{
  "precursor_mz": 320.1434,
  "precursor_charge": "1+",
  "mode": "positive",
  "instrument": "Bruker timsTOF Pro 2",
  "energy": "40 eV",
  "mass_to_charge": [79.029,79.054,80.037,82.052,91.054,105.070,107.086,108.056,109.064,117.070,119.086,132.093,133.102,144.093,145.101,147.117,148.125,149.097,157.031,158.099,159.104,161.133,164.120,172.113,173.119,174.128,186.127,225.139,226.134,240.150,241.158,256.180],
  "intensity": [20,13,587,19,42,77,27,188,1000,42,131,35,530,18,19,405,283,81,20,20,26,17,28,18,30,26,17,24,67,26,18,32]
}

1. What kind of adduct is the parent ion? [M+H]+
2. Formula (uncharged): C16H21N3O2S
3. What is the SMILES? Cc1c(C)c(C)c(S(=O)(=O)N(C)c2cnccn2)c(C)c1C
